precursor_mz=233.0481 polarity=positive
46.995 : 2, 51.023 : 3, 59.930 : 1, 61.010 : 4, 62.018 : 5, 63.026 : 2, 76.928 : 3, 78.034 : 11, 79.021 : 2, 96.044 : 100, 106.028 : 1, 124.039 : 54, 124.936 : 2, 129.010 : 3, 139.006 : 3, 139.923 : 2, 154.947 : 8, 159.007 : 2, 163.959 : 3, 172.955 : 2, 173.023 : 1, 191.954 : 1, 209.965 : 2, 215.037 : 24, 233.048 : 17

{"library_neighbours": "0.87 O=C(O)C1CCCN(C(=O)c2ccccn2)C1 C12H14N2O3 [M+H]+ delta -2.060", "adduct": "[M+H]+", "formula": "C12H9ClN2O", "neutral_losses": "H2O (water) to 215.037", "class": "Anilides", "smiles": "O=C(Nc1cccc(Cl)c1)c1ccccn1", "name": "2-picolinic-acid 3-chloroaniline", "instrument": "Orbitrap ID-X", "collision_energy": "NCE 20/30/60 merged"}
